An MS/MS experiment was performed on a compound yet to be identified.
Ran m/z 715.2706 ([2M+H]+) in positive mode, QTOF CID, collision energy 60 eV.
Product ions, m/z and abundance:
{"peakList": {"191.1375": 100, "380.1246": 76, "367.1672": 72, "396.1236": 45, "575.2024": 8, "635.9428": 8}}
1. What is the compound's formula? C18H19N3O5
2. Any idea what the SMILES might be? C(=O)(OC)C1(C(=O)Nc2cccc(-c3noc(=O)[nH]3)c2)CC2(CCC2)C1
